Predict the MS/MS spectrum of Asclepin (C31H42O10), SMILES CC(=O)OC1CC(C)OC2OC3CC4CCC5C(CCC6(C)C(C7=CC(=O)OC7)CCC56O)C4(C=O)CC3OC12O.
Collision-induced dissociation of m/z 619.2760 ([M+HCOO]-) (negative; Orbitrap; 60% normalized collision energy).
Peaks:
44.9978=6,
59.0135=8,
71.0499=23,
85.0292=8,
97.0292=37,
99.0448=12,
109.0291=11,
127.0397=100
